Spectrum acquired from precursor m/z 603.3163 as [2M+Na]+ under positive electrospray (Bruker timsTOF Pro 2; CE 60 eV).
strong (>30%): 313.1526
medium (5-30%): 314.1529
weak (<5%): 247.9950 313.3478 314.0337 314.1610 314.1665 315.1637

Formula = C16H22N2O3
Precursor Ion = C32H44N4NaO6+
